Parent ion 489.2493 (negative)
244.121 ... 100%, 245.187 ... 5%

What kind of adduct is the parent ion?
[2M-H]-
Exact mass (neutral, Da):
245.1277
What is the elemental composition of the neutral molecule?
C12H15N5O
What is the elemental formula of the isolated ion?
C24H29N10O2-
MS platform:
Bruker timsTOF Pro 2
CE:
20 eV
